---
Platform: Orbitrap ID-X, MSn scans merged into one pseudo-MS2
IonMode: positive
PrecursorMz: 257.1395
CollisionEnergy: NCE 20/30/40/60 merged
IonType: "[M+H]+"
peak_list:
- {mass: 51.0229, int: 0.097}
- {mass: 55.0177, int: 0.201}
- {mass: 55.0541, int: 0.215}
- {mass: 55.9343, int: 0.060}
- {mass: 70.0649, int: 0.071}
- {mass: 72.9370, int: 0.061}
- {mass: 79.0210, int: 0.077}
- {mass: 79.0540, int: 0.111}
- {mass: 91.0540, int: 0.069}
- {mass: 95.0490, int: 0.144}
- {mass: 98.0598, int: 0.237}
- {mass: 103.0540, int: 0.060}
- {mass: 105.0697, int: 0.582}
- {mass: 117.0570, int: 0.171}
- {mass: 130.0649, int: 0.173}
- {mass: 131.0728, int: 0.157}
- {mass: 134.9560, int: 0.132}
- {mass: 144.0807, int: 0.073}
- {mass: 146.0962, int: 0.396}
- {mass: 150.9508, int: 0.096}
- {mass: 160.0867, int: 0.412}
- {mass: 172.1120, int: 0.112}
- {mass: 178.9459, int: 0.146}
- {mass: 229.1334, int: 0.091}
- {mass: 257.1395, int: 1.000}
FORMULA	C14H16N4O
SMILES	Cc1ccc(-c2cn(CC3CNC(=O)C3)nn2)cc1
